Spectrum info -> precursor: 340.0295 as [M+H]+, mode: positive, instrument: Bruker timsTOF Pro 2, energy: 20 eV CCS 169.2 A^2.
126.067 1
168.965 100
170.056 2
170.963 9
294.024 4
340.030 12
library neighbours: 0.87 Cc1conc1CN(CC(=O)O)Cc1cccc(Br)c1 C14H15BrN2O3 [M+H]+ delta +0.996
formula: C13H14BrN3O3
fragments: 294.024 C12H13BrN3O+; 168.965 C7H6Br+
groups: carboxylic acid, tertiary amine, benzene ring, aryl bromide
smiles: Cc1nonc1CN(CC(=O)O)Cc1cccc(Br)c1
